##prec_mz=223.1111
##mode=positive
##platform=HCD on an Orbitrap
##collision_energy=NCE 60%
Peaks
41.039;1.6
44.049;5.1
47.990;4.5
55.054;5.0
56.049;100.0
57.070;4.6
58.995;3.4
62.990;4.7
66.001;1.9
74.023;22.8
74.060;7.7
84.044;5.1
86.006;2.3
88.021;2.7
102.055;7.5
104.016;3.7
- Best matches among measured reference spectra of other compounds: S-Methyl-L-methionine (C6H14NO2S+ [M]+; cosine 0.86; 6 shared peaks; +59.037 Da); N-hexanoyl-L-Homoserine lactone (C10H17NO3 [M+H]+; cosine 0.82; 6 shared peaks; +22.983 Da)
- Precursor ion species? [M+H]+
- What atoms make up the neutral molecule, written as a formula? C8H18N2O3S
- What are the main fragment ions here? 102.055 C4H8NO2+, 84.044 C4H6NO+, 74.060 C3H8NO+, 74.023 C2H4NO2+, 62.990 CH3OS+, 56.049 C3H6N+, 55.054 C4H7+, 44.049 C2H6N+
- What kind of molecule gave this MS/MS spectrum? Organic acids and derivatives > Carboxylic acids and derivatives > Amino acids, peptides, and analogues
- SMILES: CCCCS(=N)(=O)CCC(N)C(=O)O
